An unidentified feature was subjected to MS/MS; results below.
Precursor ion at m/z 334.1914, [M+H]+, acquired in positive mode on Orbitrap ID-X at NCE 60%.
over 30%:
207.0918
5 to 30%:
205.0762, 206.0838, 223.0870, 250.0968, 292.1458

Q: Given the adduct [M+H]+, what is the neutral mass? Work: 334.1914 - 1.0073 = 333.1841 Da.
13 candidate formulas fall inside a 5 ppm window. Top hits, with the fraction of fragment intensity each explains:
C21H23N3O 0.0 ppm, 100%
C13H24F5N3O +0.5 ppm, 96%
C11H21F2N9O +1.2 ppm, 79%
C13H27N5O3S +2.0 ppm, 94%
Formula C21H23N3O matches the most product ion signal (0.0 ppm, 12 rings plus double bonds).
Peak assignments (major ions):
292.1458 C18H18N3O+, loss of propene (C3H6)
250.0968 C15H12N3O+, loss of C6H12
223.0870 C14H11N2O+, loss of C7H13N
207.0918 C14H11N2+, loss of C7H13NO
206.0838 C14H10N2+, loss of C7H14NO
205.0762 C14H9N2+, loss of C7H15NO
Assign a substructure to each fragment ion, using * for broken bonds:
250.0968 *N(*)C(=O)c1cc(-c2ccccn2)nc2ccccc12
207.0918 *c1cc(-c2ccccn2)nc2ccccc12
206.0838 *c1cc(-c2ccccn2)nc2ccccc12
205.0762 *c1cc(-c2ccccn2)nc2ccccc12
We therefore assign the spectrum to c1(C(=O)N(CCC)CCC)cc(-c2ccccn2)nc2ccccc12, a compound of formula C21H23N3O.
Be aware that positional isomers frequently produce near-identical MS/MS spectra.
